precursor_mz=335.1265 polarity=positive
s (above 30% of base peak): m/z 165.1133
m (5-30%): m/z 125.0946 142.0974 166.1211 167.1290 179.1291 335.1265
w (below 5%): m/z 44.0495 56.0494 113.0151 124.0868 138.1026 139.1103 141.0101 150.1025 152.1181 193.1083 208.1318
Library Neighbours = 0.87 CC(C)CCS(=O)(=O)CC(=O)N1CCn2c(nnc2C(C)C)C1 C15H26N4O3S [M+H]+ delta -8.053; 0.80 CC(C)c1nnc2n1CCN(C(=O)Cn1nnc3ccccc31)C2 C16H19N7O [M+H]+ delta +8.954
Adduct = [M+H]+
Neutral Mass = 334.1197
Formula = C16H19ClN4O2
Fragments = 179.1291 C9H15N4+; 167.1290 C8H15N4+; 166.1211 C8H14N4+; 165.1133 C8H13N4+; 141.0101 C7H6ClO+; 125.0946 C6H11N3+; 56.0494 C3H6N+
Instrument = Orbitrap ID-X
Collision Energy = NCE 45%
